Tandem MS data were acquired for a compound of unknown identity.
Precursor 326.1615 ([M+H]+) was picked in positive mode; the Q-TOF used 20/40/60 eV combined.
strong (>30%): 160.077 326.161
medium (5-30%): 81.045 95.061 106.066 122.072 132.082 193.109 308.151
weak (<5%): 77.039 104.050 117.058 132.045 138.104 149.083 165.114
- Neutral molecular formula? C17H19N5O2
- Title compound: 6-methyl-2-(methylamino)-N-(2-oxo-1-phenylpyrrolidin-3-yl)pyrimidine-4-carboxamide
- What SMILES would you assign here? CNc1nc(C)cc(C(=O)NC2CCN(c3ccccc3)C2=O)n1
